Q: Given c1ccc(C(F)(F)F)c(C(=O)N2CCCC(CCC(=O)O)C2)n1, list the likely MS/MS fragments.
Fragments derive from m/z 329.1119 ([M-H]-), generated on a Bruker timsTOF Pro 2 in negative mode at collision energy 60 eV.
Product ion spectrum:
ABUNDANT (30-100%): 106.0102 / 126.0162 / 146.0247
LESS ABUNDANT (5-30%): 68.9963 / 86.0040 / 146.0191 / 146.0279 / 168.0808
